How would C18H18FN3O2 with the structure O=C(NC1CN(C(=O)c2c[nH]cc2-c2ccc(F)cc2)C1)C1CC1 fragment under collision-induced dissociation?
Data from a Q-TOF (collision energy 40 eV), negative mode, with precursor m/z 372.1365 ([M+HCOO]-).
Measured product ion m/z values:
110.0607 24
139.0879 16
160.0555 100
185.0554 24
186.1252 4
199.0635 14
199.0680 19
215.0618 24
241.0802 12
326.1246 33
326.1430 14
327.1356 26
